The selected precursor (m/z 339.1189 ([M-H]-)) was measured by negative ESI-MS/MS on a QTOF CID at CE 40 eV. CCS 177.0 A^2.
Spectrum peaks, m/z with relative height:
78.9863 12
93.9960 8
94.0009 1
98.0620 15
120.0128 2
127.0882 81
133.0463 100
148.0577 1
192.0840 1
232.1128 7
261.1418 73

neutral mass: 340.1257
precursor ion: C16H20FN2O3S-
fragments: 261.1418 C15H18FN2O-; 133.0463 C9H6F-; 127.0882 C6H11N2O-; 98.0620 C5H8NO-; 78.9863 CH3O2S-
formula: C16H21FN2O3S
rdbe: 7
groups: amide; sulfonamide; benzene ring; piperidine; aryl fluoride
name: N-(5-fluoro-2,3-dihydro-1H-inden-1-yl)-1-methanesulfonylpiperidine-3-carboxamide
smiles: CS(=O)(=O)N1CCCC(C(=O)NC2CCc3cc(F)ccc32)C1
